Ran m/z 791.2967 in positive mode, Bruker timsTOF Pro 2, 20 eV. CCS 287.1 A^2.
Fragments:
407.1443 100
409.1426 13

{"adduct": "[2M+Na]+", "formula": "C18H28N2O3S2"}
